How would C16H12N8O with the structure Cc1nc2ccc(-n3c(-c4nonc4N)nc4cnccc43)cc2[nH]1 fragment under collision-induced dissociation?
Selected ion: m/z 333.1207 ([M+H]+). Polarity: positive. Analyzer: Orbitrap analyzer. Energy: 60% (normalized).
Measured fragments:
275.104; I=100
273.089; I=24
274.096; I=24
261.101; I=16
248.093; I=6 [C14H10N5+]
131.060; I=5 [C8H7N2+]
221.083; I=5
180.056; I=4
234.078; I=4 [C13H8N5+]
247.085; I=4
232.062; I=3 [C13H6N5+]
291.099; I=3
132.068; I=2 [C8H8N2+]
159.067; I=2
145.051; I=2
104.049; I=2
